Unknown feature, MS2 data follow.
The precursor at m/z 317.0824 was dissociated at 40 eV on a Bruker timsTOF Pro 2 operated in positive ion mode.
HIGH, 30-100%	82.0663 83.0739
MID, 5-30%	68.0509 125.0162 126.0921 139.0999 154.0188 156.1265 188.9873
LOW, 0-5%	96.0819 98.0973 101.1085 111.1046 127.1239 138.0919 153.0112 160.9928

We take [M+H]+, so the intact neutral weighs 317.0824 - 1.0073 = 316.0751 Da.
76 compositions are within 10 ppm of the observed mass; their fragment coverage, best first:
C14H18Cl2N2O2 +1.9 ppm, 94%
C13H18ClN2O3P +2.4 ppm, 94%
C12H14ClFN4O3 +4.0 ppm, 90%
Parsimony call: C14H18Cl2N2O2 (+1.9 ppm, RDBE 6) beats C13H18ClN2O3P, which covers the fragments equally but needs more heteroatom kinds.
My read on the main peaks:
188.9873 C8H7Cl2O+, loss of C6H12N2O
126.0921 C7H12NO+, loss of C7H7Cl2NO
83.0739 C5H9N+, loss of C9H10Cl2NO2
82.0663 C5H8N+, loss of C9H11Cl2NO2
68.0509 C4H6N+, loss of C10H13Cl2NO2
Structural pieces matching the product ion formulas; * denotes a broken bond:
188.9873 *C(C)Oc1ccc(Cl)cc1Cl
126.0921 *C1CCN(C(=O)C(*)C)C1
83.0739 *CC1CCN(*)C1
82.0663 *CC1CCN(*)C1
So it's CC(Oc1ccc(Cl)cc1Cl)C(=O)N1CCC(CN)C1, which fits C14H18Cl2N2O2.
